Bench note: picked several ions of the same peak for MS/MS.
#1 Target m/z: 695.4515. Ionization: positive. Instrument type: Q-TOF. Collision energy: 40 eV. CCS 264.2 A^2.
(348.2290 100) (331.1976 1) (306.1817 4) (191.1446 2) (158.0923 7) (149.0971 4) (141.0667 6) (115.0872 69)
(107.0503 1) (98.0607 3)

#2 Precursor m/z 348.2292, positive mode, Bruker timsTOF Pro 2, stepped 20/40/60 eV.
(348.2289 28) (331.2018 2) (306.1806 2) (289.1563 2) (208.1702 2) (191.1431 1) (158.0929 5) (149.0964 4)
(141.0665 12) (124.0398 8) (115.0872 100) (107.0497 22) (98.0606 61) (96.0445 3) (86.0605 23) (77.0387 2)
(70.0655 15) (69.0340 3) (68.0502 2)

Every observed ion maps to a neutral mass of 347.2221 from 695.4515 as [2M+H]+, 347.2219 from 348.2292 as [M+H]+.
Q: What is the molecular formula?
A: C19H29N3O3
Q: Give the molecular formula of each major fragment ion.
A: from the [2M+H]+ precursor, 348.2290 C19H30N3O3+; 158.0923 C6H12N3O2+; 149.0971 C10H13O+; 141.0667 C6H9N2O2+; 115.0872 C5H11N2O+
Q: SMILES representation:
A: CC(CCc1ccc(OC(C)C)cc1)NC(=O)N1CCC(C(N)=O)C1
